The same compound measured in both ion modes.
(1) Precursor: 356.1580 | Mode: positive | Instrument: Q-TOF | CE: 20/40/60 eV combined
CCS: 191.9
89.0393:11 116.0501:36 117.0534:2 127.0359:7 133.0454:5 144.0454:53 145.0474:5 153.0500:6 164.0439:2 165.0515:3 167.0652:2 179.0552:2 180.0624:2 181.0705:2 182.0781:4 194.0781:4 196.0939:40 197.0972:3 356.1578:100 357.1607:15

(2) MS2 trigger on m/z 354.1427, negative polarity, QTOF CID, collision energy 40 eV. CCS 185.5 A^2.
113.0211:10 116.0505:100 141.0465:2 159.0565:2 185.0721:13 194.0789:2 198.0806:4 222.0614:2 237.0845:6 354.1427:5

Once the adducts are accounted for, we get 355.1507 from 356.1580 as [M+H]+, 355.1500 from 354.1427 as [M-H]-.
1. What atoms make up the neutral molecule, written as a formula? C20H19F2N3O
2. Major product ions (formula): from the [M-H]- precursor, 237.0845 C12H11F2N2O-; 198.0806 C12H10N2O-; 185.0721 C11H9N2O-; 116.0505 C8H6N-; 113.0211 C6H3F2-
3. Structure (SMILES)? C1CC(NC(=O)c2ccc(C#N)cc2C)C(c2ccc(F)c(F)c2)N1C
4. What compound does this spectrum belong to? 4-cyano-N-[2-(3,4-difluorophenyl)-1-methylpyrrolidin-3-yl]-2-methylbenzamide
